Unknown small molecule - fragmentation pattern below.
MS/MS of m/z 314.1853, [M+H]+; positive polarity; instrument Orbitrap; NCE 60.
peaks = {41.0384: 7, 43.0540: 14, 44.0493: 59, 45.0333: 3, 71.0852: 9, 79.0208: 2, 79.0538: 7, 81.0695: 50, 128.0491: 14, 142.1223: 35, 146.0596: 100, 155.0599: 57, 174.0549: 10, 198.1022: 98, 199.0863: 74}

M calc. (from [M+H]+): 314.1853 - 1.0073 = 313.1780 Da
Q: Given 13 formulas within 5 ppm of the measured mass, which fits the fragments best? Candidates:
C13H24ClN7 -0.5 ppm, 41%
C11H20FN9O +1.7 ppm, 85%
C8H21F2N9O2 -1.9 ppm, 62%
C18H23N3O2 -3.2 ppm, 100%
C9H25FN7O2P -3.6 ppm, 77%
Looks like C18H23N3O2 is the answer: fragments fit, -3.2 ppm, RDBE 9.
Can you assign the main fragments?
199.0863 C12H11N2O+, loss of C6H13NO
198.1022 C12H12N3+, loss of C6H12O2
155.0599 C10H7N2+, loss of C8H17NO2
142.1223 C8H16NO+, loss of C10H8N2O
81.0695 C6H9+, loss of C12H15N3O2
44.0493 C2H6N+, loss of C16H18N2O2
43.0540 C3H7+, loss of C15H17N3O2
Interpreted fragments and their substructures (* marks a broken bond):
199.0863 *CCNC(=O)c1ccc2ccccc2n1
142.1223 *CCNC(=O)CCC(C)C
Best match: CC(C)CCC(=O)NCCNC(=O)c1ccc2ccccc2n1 [C18H23N3O2]
